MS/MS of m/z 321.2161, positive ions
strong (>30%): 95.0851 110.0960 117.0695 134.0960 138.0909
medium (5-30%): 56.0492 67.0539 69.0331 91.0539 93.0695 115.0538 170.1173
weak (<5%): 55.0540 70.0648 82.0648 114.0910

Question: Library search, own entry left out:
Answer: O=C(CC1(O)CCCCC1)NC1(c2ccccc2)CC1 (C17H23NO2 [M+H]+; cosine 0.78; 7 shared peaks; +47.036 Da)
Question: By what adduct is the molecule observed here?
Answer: [M+H]+
Question: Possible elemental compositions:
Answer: C13H29ClN6O (-1.0 ppm), C16H30F2N2S (-3.0 ppm), C18H28N2O3 (-3.7 ppm); 8 CHNOPSFCl formulas within 5 ppm
Question: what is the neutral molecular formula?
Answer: C18H28N2O3
Question: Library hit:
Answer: Dap-NE
Question: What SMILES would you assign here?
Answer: COC(C1CCCN1)C(C)C(=O)NC(C)C(O)c1ccccc1
Question: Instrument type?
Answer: Orbitrap ID-X
Question: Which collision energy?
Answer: 60% (normalized)
